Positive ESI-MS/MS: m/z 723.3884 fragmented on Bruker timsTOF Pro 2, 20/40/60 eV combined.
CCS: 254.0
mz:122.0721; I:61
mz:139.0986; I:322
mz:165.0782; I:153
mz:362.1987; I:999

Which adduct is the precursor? [2M+H]+. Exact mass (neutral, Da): 361.1903. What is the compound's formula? C21H23N5O. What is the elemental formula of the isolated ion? C42H47N10O2+. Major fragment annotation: 362.1987 C21H24N5O+, 165.0782 C7H9N4O+, 139.0986 C6H11N4+, 122.0721 C6H8N3+. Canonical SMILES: Cc1cccc(-c2cccc(CNC(=O)NCc3nnc4n3CCC4)c2)c1.
